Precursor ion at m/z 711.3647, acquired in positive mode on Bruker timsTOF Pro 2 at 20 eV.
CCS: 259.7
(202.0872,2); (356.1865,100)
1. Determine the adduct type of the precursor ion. [2M+H]+
2. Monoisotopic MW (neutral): 355.1784
3. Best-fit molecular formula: C21H25NO4
4. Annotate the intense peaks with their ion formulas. 356.1865 C21H26NO4+
5. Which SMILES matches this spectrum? Cc1ccc(C)c(OCC(O)COc2ccc3c(c2)NC(=O)CC3)c1C
